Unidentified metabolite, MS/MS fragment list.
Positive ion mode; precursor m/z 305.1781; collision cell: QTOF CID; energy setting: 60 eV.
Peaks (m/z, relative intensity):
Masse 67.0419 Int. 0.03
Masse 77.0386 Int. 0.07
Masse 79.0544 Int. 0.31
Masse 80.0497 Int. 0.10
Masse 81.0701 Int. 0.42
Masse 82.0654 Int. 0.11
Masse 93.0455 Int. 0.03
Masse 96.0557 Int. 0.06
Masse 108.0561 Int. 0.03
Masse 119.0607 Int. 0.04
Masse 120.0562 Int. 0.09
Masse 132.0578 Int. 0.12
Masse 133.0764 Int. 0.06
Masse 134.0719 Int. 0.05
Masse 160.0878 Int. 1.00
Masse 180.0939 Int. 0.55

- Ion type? [M+H]+
- Mass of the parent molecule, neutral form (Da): 304.1699
- Composition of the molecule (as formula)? C16H21FN4O
- Ring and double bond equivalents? 8
- Groups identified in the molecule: amide, aniline nitrogen, pyrrolidine
- Assigned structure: O=C(NCC1CC(F)CN1c1cccnn1)C1CC=CCC1
- What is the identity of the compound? N-{[(2S,4S)-4-fluoro-1-(pyridazin-3-yl)pyrrolidin-2-yl]methyl}cyclohex-3-ene-1-carboxamide
